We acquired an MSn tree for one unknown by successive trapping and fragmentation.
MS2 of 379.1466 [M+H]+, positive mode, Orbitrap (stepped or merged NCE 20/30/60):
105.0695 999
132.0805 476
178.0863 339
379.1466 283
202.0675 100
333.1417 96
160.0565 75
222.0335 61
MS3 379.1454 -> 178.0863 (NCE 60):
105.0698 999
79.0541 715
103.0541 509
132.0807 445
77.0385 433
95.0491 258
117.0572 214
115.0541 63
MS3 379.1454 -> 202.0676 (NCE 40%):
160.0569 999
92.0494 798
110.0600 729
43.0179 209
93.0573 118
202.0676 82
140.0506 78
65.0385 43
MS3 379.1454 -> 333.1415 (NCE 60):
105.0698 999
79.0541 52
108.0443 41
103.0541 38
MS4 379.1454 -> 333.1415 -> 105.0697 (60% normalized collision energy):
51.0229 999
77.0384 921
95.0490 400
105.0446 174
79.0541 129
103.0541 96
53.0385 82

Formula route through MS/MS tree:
C19H21F2N2O4+ -(C9H9F2NO2)-> C10H12NO2+
C19H21F2N2O4+ -(C10H11NO2)-> C9H10F2NO2+
C19H21F2N2O4+ -(CH2O2)-> C18H19F2N2O2+ -(C10H10F2N2O2)-> C8H9+
Formula: C19H20F2N2O4. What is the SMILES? O=C(CC(NCCc1ccccc1)C(=O)O)Nc1ccc(OC(F)F)cc1.
